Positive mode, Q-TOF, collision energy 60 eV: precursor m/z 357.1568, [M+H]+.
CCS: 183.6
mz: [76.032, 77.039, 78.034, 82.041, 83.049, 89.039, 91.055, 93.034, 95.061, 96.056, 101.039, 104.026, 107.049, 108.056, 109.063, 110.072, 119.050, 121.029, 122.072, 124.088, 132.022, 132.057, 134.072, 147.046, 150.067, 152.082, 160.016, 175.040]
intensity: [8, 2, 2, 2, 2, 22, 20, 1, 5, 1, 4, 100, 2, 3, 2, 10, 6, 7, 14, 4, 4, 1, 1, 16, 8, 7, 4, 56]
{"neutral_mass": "356.1485", "precursor_ion": "C18H21N4O4+", "formula": "C18H20N4O4", "rdbe": "11", "smiles": "COc1c(C(=O)N(C)CC2OCCC2c2ncn[nH]2)oc2ccccc12", "name": "3-methoxy-N-methyl-N-{[(2S,3S)-3-(1H-1,2,4-triazol-5-yl)oxolan-2-yl]methyl}-1-benzofuran-2-carboxamide"}
